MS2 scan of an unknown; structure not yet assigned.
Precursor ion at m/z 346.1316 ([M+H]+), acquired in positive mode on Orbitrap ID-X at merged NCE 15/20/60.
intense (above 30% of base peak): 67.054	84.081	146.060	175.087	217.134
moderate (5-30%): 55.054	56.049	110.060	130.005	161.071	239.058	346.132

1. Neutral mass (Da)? 345.1244
2. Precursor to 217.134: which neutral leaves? C5H4ClNO
3. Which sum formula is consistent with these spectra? C18H20ClN3O2
4. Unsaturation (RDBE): 10
5. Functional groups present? urea; benzene ring; pyridine; piperidine; aryl chloride
6. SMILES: c1(C)cccc(NC(=O)N2CCC(Oc3ccc(Cl)cn3)CC2)c1
